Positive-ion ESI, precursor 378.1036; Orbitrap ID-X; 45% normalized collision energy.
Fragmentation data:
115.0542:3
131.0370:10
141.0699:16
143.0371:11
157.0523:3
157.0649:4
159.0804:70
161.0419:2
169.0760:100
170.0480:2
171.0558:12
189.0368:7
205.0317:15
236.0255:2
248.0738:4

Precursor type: [M+H]+
Uncharged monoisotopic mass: 377.0965
Which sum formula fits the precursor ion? C18H21ClN3O2S+
Determine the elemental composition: C18H20ClN3O2S
List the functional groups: sulfonamide; benzene ring; pyrazole; aryl chloride
Top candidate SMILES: Cc1ccc2cc(S(=O)(=O)NCCn3nc(C)c(Cl)c3C)ccc2c1
